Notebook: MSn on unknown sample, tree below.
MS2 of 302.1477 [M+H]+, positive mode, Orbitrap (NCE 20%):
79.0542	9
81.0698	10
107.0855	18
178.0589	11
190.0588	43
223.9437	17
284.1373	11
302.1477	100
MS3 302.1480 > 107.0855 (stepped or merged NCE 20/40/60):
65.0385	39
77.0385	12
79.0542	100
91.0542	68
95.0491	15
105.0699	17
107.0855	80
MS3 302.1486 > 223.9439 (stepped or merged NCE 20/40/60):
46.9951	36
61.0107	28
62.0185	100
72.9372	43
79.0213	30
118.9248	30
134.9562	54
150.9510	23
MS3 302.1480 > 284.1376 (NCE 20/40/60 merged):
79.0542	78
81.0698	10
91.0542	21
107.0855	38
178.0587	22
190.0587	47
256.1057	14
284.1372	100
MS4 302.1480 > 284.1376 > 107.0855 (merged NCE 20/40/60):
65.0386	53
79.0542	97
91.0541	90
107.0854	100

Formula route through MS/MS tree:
C14H19F3N3O+ -(C6H8F3N3O)-> C8H11+
C14H19F3N3O+ -(H2O)-> C14H17F3N3+ -(C6H6F3N3)-> C8H11+
Determine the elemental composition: C14H18F3N3O. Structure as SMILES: Cc1cc(C(F)(F)F)nc(N2CCCC23CCOCC3)n1.
